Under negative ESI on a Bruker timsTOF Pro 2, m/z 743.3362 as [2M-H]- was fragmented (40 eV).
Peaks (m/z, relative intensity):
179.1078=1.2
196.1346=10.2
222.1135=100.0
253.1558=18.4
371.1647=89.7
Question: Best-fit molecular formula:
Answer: C17H28N2O5S
Question: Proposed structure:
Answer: S1(=O)(=O)CCC(N(C)C(=O)NC(C(=O)O)C(C2CCC2)C2CCC2)C1
Question: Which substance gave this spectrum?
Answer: 3,3-dicyclobutyl-2-{[(1,1-dioxo-1lambda6-thiolan-3-yl)(methyl)carbamoyl]amino}propanoic acid
